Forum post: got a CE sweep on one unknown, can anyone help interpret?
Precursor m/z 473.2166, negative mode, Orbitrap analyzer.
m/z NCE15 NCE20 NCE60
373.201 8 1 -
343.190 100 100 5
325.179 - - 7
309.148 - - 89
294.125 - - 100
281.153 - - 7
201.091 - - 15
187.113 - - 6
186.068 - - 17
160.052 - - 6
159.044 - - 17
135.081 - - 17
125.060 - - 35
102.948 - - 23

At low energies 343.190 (C21H27O4-) dominates the spectrum; 294.125 (C19H18O3-) does so at high energies.
Question: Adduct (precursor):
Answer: [M-H]-
Question: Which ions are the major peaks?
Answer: 343.190 C21H27O4-; 309.148 C20H21O3-; 294.125 C19H18O3-; 201.091 C13H13O2-; 186.068 C12H10O2-; 159.044 C10H7O2-; 135.081 C9H11O-; 125.060 C7H9O2-
Question: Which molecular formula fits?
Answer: C26H34O8
Question: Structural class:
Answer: Pregnane steroids
Question: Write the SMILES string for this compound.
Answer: CC1CC2C(C(O)CC3(C)C2CCC3(O)C(=O)COC(=O)CCC(=O)O)C2(C)C=CC(=O)C=C12
Question: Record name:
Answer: Methylprednisolone hemisuccinate
